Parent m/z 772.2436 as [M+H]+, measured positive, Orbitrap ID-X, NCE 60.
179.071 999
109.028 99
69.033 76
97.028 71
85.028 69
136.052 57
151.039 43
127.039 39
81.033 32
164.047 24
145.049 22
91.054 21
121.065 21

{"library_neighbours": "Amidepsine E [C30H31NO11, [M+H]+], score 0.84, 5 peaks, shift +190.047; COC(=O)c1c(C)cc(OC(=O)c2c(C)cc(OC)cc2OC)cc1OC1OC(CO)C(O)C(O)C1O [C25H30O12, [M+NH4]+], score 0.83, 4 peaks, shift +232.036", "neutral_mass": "771.2374", "formula": "C37H41NO17", "fragments": "179.071 C10H11O3+, 109.028 C6H5O2+, 97.028 C5H5O2+, 85.028 C4H5O2+, 69.033 C4H5O+", "smiles": "COc1cc(C)c(C(=O)Oc2cc(C)c(C(=O)Oc3cc(C)c(C(=O)NC(C)C(=O)O)c(O)c3)c(OC3OC(CO)C(O)C(O)C3OC(C)=O)c2)c(OC)c1", "name": "Amidepsine H"}
